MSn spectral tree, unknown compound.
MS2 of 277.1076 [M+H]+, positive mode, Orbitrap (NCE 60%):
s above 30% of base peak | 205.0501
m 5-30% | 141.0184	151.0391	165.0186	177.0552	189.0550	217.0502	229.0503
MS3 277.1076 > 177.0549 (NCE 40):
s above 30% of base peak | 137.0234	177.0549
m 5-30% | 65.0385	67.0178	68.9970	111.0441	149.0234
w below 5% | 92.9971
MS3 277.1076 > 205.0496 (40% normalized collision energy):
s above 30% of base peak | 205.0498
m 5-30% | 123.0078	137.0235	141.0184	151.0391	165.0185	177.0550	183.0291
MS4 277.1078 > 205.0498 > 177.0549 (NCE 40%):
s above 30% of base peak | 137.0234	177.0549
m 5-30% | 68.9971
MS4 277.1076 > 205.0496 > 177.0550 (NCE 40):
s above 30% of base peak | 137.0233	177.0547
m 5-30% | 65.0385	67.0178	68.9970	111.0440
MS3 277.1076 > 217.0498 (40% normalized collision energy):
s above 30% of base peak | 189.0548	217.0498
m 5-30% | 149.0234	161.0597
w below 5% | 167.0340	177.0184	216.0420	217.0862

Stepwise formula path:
C15H17O5+ -(C5H8O2)-> C10H9O3+
C15H17O5+ -(C4H8O)-> C11H9O4+ -(CO)-> C10H9O3+
C15H17O5+ -(C4H8O)-> C11H9O4+ -(CO)-> C10H9O3+
C15H17O5+ -(C3H8O)-> C12H9O4+
1. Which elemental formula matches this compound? C15H16O5
2. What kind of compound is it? Organoheterocyclic compounds > Benzopyrans > 1-benzopyrans
3. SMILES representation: Cc1cc(=O)c2c(O)c3c(cc2o1)OC(C(C)(C)O)C3
4. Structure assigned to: Visammiol
